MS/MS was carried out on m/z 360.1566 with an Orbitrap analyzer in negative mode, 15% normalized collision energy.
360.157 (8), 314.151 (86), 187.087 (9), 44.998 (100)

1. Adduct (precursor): [M+HCOO]-
2. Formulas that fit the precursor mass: C17H21N3O3 (+0.3 ppm), C15H23F2N3S (+1.0 ppm), C10H21N9OS (-1.8 ppm), C12H24F3N3OS (-2.6 ppm), C15H26NO4P (-4.9 ppm); 17 CHNOPSFCl formulas within 5 ppm
3. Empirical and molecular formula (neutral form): C17H21N3O3
4. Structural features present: lactam, urea, benzene ring
5. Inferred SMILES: O=C(NCC1CCCO1)Nc1cc2c3c(c1)CCN3C(=O)CC2
